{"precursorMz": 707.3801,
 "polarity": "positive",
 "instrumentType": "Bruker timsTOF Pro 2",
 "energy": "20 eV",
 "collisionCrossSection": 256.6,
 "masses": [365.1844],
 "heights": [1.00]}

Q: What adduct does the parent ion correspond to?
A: [2M+Na]+
Q: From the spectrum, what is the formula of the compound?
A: C20H26N2O3
Q: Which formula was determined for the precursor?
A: C40H52N4NaO6+
Q: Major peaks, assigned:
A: 365.1844 C20H26N2NaO3+
Q: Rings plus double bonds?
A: 9
